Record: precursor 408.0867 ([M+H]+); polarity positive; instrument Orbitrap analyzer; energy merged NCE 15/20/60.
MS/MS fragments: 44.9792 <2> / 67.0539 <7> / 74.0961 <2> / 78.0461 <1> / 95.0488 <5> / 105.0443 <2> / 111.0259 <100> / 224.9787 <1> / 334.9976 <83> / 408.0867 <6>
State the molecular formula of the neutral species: C18H21N3O2S3
Structure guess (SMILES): CCN(CC)C(=O)CSc1nc2ccsc2c(=O)n1CCc1cccs1
